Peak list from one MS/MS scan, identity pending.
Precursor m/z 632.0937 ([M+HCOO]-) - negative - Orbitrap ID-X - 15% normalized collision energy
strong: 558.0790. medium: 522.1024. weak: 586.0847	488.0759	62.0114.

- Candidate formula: C28H16ClF6N5O
- What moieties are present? ketone, benzene ring, pyridine, trifluoromethyl, aryl chloride
- Name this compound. Tradipitant
- Predicted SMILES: O=C(c1ccccc1Cl)c1cccnc1-c1nnn(Cc2cc(C(F)(F)F)cc(C(F)(F)F)c2)c1-c1ccncc1
